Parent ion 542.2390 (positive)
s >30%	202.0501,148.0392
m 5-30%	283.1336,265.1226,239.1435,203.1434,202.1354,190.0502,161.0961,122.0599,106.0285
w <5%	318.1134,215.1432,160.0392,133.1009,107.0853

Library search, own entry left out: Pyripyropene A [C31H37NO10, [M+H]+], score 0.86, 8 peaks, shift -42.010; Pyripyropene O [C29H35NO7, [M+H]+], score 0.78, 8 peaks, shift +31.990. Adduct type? [M+H]+. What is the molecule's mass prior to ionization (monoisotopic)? 541.2312. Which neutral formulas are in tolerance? C16H33F5N9O4P (+0.7 ppm), C29H35NO9 (+1.0 ppm), C24H35F4NO8 (+3.4 ppm); 177 CHNOPSFCl formulas within 5 ppm. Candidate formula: C29H35NO9. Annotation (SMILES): CC(=O)OCC1(C)C(OC(C)=O)CCC2(C)C1CC(O)C1(C)Oc3cc(-c4cccnc4)oc(=O)c3C(O)C21. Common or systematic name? 7-deacetylpyripyropene A. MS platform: Orbitrap ID-X. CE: NCE 45.
